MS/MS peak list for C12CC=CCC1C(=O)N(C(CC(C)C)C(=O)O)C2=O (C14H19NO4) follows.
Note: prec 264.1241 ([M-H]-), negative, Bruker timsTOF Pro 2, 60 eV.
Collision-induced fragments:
82.065 3 C5H8N-
96.009 100 C4H2NO2-
109.017 58 C5H3NO2-
150.056 35 C8H8NO2-
CCS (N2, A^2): 163.7
